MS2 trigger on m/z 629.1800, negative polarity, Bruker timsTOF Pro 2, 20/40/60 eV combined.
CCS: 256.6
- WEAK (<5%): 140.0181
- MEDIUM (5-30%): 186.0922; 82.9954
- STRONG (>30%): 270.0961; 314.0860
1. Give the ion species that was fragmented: [2M-H]-
2. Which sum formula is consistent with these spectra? C17H17NO3S
3. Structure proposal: O=C(c1cccs1)N1CCC(C(=O)O)(c2ccccc2)CC1
